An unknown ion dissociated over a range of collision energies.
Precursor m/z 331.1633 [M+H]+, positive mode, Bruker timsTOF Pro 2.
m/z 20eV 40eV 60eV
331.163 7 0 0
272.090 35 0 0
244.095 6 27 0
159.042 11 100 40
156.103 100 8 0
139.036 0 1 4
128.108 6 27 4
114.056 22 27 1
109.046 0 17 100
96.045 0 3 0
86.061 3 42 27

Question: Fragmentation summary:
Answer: 272.090 C13H13F3NO2+; 244.095 C12H13F3NO+; 159.042 C8H6F3+; 156.103 C8H14NO2+; 128.108 C7H14NO+; 114.056 C5H8NO2+; 86.061 C4H8NO+
Question: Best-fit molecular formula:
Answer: C16H21F3N2O2
Question: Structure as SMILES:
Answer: CC(C)NC(=O)CCCC(=O)NC(c1ccccc1)C(F)(F)F
Question: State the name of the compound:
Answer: N-(propan-2-yl)-N'-(2,2,2-trifluoro-1-phenylethyl)pentanediamide
